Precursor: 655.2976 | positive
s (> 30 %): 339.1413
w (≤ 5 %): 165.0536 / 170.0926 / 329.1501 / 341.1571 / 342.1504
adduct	[2M+Na]+
formula	C16H20N4O3
smiles	c1n[nH]c(-c2ccc(C(=O)N3CC(OC)CC3COC)cc2)n1
instrument	Bruker timsTOF Pro 2
collision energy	60 eV
ccs	266.0
